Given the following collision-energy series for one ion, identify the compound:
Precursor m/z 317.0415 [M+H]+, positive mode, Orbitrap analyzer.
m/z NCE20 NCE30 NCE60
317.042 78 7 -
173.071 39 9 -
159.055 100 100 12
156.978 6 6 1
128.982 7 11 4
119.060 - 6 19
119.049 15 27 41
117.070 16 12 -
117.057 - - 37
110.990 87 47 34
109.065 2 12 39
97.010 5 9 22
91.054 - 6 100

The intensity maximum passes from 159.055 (C9H7N2O+) at low energy to 91.054 (C7H7+) at high energy.
Q: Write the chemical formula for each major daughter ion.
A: 159.055 C9H7N2O+, 128.982 C5H5S2+, 119.060 C7H7N2+, 110.990 C5H3OS+, 97.010 C5H5S+, 91.054 C7H7+
Q: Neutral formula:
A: C15H12N2O2S2
Q: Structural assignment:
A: c1(C)cccc(-c2nnc(SCC(=O)c3cccs3)o2)c1
